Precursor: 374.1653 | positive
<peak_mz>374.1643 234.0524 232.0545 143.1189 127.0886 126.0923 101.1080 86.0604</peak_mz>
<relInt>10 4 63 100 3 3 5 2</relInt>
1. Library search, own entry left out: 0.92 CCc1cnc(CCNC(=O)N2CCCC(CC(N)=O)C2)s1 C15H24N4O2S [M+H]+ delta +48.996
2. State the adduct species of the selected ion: [M+H]+
3. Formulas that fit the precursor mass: C26H19N3 (+0.3 ppm), C18H23N5O2S (+2.1 ppm), C18H20FN5O3 (+8.1 ppm), C23H23N3S (-8.7 ppm), C12H28N3O8P (-9.1 ppm); 74 CHNOPSFCl formulas within 10 ppm
4. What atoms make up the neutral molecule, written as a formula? C18H23N5O2S
5. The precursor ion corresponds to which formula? C18H24N5O2S+
6. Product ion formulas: 232.0545 C11H10N3OS+; 143.1189 C7H15N2O+; 127.0886 C6H11N2O+; 126.0923 C7H12NO+; 101.1080 C5H13N2+
7. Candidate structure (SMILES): CC(=O)N1CCN(C(=O)Nc2nnc(-c3cc(C)cc(C)c3)s2)C(C)C1
8. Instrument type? Bruker timsTOF Pro 2
9. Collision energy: 20 eV
10. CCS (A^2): 198.0
